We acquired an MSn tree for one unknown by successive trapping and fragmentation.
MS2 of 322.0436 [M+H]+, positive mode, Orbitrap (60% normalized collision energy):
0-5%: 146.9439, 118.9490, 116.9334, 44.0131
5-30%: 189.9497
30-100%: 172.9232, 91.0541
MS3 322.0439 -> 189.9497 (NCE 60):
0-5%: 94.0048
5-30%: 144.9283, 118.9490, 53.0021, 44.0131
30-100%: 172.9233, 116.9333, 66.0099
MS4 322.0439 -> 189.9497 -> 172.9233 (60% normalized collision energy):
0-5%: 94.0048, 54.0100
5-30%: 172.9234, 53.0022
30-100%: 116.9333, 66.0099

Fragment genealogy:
C15H17BrNO2+ -(C10H12)-> C5H5BrNO2+ -(H3N)-> C5H2BrO2+
{"formula": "C15H16BrNO2", "name": "5-bromo-N-(4-phenylbutan-2-yl)furan-2-carboxamide", "smiles": "CC(CCc1ccccc1)NC(=O)c1ccc(Br)o1"}
